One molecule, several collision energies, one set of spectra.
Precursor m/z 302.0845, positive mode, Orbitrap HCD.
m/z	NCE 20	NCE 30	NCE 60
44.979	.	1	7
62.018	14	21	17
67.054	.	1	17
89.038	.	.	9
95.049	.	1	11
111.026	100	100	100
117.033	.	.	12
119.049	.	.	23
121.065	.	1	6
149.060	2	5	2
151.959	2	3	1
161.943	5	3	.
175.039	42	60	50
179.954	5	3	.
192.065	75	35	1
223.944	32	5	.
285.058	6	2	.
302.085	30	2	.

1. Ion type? [M+H]+
2. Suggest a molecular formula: C16H15NO3S
3. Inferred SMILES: COc1cccc2cc(C(=O)NCCc3ccsc3)oc12
